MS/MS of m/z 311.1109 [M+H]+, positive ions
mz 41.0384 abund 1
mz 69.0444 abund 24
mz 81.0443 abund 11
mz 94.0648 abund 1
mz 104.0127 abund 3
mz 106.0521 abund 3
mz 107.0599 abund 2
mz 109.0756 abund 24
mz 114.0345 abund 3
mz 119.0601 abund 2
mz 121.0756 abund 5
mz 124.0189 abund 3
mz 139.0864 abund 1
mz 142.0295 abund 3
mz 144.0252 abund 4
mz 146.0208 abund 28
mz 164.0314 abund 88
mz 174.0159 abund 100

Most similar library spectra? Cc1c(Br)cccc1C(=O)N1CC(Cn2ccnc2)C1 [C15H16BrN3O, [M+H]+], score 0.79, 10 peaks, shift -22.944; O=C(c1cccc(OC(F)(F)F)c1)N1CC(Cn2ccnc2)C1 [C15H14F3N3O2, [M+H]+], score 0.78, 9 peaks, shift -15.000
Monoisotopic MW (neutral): 310.1041
Candidate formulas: C14H13F3N4O (-1.7 ppm), C9H19N4O6P (-1.9 ppm), C17H12F2N4 (+2.0 ppm), C19H18O2S (+2.8 ppm); 23 CHNOPSFCl formulas within 5 ppm
Suggest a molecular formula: C14H13F3N4O
Q: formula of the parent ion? C14H14F3N4O+
Tentative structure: O=C(c1ccc(C(F)(F)F)nc1)N1CC(Cn2ccnc2)C1
Instrument: Orbitrap ID-X
CE: NCE 60%
